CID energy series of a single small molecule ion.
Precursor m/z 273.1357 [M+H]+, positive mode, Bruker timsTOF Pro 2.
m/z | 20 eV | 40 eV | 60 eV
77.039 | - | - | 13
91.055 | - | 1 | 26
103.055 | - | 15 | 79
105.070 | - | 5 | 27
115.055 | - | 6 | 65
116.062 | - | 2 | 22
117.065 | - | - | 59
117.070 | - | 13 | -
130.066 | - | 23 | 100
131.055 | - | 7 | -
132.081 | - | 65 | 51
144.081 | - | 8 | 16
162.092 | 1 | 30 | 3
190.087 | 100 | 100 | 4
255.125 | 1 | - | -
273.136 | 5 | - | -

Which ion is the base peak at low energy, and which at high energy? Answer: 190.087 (C11H12NO2+) and 130.066 (C9H8N+), respectively.
Q: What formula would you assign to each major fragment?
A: 190.087 C11H12NO2+; 162.092 C10H12NO+; 144.081 C10H10N+; 132.081 C9H10N+; 130.066 C9H8N+; 117.070 C9H9+; 116.062 C9H8+; 115.055 C9H7+
Q: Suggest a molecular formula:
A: C14H16N4O2
Q: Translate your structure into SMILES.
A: Cn1cnnc1CN1Cc2ccccc2C(C(=O)O)C1
